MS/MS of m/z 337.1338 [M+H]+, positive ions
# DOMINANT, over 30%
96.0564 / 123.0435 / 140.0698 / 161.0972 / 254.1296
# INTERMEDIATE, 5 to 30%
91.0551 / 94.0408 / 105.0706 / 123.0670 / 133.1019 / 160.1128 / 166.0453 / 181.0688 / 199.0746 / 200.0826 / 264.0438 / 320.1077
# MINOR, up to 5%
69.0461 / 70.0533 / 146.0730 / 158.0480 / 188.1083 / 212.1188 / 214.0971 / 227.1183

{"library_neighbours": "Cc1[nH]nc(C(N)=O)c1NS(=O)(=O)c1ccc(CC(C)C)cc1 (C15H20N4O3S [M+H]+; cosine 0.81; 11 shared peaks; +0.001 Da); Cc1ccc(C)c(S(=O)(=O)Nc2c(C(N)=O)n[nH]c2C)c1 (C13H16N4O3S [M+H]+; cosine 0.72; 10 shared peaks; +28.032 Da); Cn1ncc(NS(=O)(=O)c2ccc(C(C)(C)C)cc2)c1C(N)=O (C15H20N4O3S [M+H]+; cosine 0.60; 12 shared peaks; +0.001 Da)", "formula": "C15H20N4O3S", "precursor_ion": "C15H21N4O3S+", "fragments": "320.1077 C15H18N3O3S+; 264.0438 C11H10N3O3S+; 181.0688 C10H13OS+; 133.1019 C10H13+; 123.0670 C5H7N4+; 96.0564 C4H6N3+; 94.0408 C4H4N3+", "smiles": "Cn1cc(NS(=O)(=O)c2ccc(C(C)(C)C)cc2)c(C(N)=O)n1", "instrument": "Bruker timsTOF Pro 2", "collision_energy": "40 eV", "ccs": "179.7"}
